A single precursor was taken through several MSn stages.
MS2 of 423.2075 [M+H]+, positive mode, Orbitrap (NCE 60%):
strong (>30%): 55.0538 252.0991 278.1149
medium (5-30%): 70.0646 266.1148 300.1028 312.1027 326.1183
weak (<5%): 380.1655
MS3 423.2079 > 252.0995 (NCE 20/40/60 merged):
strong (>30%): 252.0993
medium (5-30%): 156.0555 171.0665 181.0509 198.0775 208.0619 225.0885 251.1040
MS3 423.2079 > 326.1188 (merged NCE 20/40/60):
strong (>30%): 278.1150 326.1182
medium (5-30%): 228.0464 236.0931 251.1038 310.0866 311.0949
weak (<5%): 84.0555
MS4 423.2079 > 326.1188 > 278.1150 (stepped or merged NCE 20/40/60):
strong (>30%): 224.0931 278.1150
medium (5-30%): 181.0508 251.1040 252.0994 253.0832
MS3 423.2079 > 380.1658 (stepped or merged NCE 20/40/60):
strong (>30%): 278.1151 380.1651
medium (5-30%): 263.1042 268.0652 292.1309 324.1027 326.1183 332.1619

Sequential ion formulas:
C21H27N8S+ -(C9H17NS)-> C12H10N7+
C21H27N8S+ -(C6H11N)-> C15H16N7S+ -(CH4S)-> C14H12N7+
C21H27N8S+ -(C2H5N)-> C19H22N7S+
formula	C21H26N8S
name	KHK-IN-1
smiles	CSc1ccccc1Nc1nc(N2CCNCC2)nc2c(NCC3CC3)ncnc12
